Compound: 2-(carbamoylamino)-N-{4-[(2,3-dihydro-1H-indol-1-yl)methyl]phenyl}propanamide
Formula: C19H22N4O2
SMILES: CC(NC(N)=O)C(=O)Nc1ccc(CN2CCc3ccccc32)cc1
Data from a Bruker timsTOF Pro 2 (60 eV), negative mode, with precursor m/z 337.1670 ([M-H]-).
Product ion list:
(104.051 11) [C7H6N-]; (116.048 13) [C3H6N3O2-]; (116.052 100) [C8H6N-]; (118.067 50) [C8H8N-]; (132.045 61); (176.097 21) [C10H12N2O-]
Collision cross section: 194.4
